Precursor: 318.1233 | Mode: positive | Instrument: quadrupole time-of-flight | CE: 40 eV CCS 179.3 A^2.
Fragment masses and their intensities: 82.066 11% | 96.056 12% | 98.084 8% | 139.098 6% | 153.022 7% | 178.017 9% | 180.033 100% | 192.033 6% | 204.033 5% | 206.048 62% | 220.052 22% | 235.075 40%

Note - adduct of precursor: [M+H]+
Candidate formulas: C11H16F5N3O2 (-0.8 ppm), C14H16ClN7 (+1.4 ppm), C11H17ClFN7O (-2.2 ppm), C9H21FN3O6P (+2.6 ppm), C16H16FN3O3 (-4.9 ppm); 52 CHNOPSFCl formulas within 10 ppm
Which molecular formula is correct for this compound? C14H16ClN7
Which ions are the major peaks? 235.075 C11H12ClN4+; 220.052 C10H9ClN4+; 206.048 C10H9ClN3+; 180.033 C8H7ClN3+; 178.017 C8H5ClN3+; 98.084 C5H10N2+; 96.056 C4H6N3+; 82.066 C5H8N+
From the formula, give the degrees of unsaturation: 10
What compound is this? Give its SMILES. Cc1nc(CN2CCN(c3ncc(C#N)cc3Cl)CC2)n[nH]1
